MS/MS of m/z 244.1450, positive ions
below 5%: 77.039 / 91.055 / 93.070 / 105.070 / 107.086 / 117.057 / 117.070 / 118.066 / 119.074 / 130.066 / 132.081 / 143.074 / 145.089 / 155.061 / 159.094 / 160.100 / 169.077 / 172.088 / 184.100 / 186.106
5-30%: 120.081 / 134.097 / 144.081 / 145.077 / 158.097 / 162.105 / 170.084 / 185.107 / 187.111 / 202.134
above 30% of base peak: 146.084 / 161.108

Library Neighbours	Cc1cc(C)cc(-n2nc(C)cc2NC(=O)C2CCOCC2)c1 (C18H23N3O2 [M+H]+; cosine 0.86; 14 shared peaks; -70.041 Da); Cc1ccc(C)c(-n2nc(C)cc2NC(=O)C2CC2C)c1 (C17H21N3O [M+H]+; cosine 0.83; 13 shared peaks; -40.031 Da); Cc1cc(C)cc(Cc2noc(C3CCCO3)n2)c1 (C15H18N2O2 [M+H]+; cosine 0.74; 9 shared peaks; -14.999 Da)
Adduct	[M+H]+
Formula	C14H17N3O
Neutral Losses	C2H2O (ketene) to 202.134
Diagnostic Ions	77.039 = phenyl
Smiles	CC(=O)Nc1cc(C)nn1-c1ccc(C)cc1C
Instrument	Bruker timsTOF Pro 2
Collision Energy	40 eV
Ccs	156.4
